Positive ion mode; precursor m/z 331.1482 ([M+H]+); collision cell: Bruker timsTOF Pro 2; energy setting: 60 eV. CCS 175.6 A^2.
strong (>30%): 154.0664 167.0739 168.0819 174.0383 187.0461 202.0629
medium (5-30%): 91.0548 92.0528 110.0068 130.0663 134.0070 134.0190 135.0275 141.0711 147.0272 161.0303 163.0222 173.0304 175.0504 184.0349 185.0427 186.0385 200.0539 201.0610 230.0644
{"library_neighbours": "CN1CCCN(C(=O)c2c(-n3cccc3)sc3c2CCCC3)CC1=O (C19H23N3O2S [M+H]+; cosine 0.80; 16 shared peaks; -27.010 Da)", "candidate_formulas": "C18H22N2O2S (+2.2 ppm), C8H20F2N8O2S (+3.4 ppm), C15H26ClF3S (+4.1 ppm); 59 CHNOPSFCl formulas within 10 ppm", "formula": "C18H22N2O2S", "fragments": "230.0644 C13H12NOS+, 200.0539 C12H10NS+, 187.0461 C11H9NS+, 186.0385 C11H8NS+, 174.0383 C10H8NS+, 173.0304 C10H7NS+, 147.0272 C9H7S+, 135.0275 C8H7S+", "rdbe": "9", "smiles": "C1CCCc2c1sc(-n1cccc1)c2C(=O)N1CCC(O)CC1"}
